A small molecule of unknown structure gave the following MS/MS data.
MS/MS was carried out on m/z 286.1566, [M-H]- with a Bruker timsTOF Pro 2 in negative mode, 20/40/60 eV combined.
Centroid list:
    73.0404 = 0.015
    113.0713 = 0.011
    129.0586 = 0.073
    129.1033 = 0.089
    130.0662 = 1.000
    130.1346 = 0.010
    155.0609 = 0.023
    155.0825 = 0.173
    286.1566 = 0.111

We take [M-H]-, so the intact neutral weighs 286.1566 + 1.0073 = 287.1639 Da.
Q: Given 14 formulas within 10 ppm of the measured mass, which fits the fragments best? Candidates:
C9H21N9S -0.6 ppm, 91%
C16H21N3O2 +1.7 ppm, 100%
C9H18FN9O +7.1 ppm, 88%
Assigning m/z 155.0609 as C10H7N2- works for C16H21N3O2; the same peak has no subformula in C9H21N9S.
Best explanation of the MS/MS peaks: C16H21N3O2 (+1.7 ppm, RDBE 8).
Main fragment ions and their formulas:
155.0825 C7H11N2O2-, loss of C9H9N
130.0662 C9H8N-, loss of C7H12N2O2
129.1033 C6H13N2O-, loss of C10H7NO
129.0586 C9H7N-, loss of C7H13N2O2
Explained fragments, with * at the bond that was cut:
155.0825 *C(=O)NCC(=O)NC(C)(C)C
130.0662 *c1c(C)[nH]c2ccccc12
129.1033 *NCC(=O)NC(C)(C)C
129.0586 *c1c(C)[nH]c2ccccc12
The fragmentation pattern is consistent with Cc1[nH]c2ccccc2c1C(=O)NCC(=O)NC(C)(C)C, formula C16H21N3O2.
